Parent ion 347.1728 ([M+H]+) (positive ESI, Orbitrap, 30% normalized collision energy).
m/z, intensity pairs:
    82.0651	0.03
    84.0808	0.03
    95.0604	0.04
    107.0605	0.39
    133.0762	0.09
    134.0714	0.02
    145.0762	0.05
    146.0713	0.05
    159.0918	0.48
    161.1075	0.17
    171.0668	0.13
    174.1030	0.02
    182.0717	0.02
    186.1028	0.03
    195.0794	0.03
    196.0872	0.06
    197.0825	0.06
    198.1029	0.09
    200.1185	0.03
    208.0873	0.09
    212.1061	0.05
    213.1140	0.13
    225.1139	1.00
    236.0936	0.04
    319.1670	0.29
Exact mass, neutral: 346.1654
MS2 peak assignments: 236.0936 C13H10N5+, 161.1075 C10H13N2+, 159.0918 C10H11N2+, 146.0713 C8H8N3+, 145.0762 C9H9N2+, 133.0762 C8H9N2+, 107.0605 C6H7N2+, 95.0604 C5H7N2+
How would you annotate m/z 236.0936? C13H10N5+
Q: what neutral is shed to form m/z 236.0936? C5H9N3
Based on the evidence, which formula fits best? C18H18N8
Rings/DBs: 14
Anyone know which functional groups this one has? aniline nitrogen; benzene ring; pyridine; pyrrolidine
Putative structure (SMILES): c1ccc(NCC2CCN(c3nc4ccccc4n4nnnc34)C2)nc1
